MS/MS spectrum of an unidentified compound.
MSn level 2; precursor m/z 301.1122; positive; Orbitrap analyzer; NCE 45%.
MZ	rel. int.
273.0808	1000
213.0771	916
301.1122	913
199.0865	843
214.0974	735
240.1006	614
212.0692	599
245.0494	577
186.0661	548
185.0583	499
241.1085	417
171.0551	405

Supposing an [M+H]+ ion, M works out to 301.1122 - 1.0073 = 300.1049 Da.
A 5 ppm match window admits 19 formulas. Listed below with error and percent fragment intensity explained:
C16H22Cl2O +0.5 ppm, 22%
C7H18ClFN8S +0.5 ppm, 100%
C15H16N4OS +1.5 ppm, 100%
C11H21FO6S +2.1 ppm, 58%
Parsimony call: C15H16N4OS (+1.5 ppm, RDBE 10) beats C7H18ClFN8S, which covers the fragments equally but needs more heteroatom kinds.
Consistent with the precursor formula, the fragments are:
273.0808 C13H13N4OS+, loss of ethylene (C2H4)
245.0494 C11H9N4OS+, loss of C4H8
241.1085 C13H13N4O+, loss of C2H4S
240.1006 C13H12N4O+, loss of C2H5S
213.0771 C11H9N4O+, loss of C4H8S
212.0692 C11H8N4O+, loss of C4H9S
The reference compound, CCOc1ccc(-c2ccc3nnc(SCC)n3n2)cc1, has the formula C15H16N4OS.
